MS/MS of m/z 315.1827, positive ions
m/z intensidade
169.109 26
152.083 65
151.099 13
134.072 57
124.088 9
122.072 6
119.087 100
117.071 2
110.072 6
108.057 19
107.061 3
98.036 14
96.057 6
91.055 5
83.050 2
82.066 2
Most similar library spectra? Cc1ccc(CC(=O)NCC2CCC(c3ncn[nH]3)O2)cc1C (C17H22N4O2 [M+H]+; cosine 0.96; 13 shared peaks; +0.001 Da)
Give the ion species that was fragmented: [M+H]+
Determine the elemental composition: C17H22N4O2
Fragmentation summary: 152.083 C7H10N3O+; 134.072 C7H8N3+; 119.087 C9H11+
Class-specific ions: 91.055 = benzyl/tropylium
Propose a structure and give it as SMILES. Cc1ccc(C)c(CC(=O)NCC2CCC(c3ncn[nH]3)O2)c1
MS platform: Bruker timsTOF Pro 2
Energy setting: 40 eV
Collision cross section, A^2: 178.6
